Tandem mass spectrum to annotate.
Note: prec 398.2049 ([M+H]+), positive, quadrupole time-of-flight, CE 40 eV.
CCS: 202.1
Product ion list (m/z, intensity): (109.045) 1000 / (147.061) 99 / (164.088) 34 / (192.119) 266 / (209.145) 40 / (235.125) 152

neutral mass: 397.1966
diagnostic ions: 109.045 = fluorobenzyl
formula: C23H25F2N3O
rdbe: 12
groups: tertiary amine, urea, benzene ring, piperidine, aryl fluoride
smiles: O=C(NC1CCN(Cc2ccc(F)cc2)CC1)NC1C2Cc3cc(F)ccc3C21
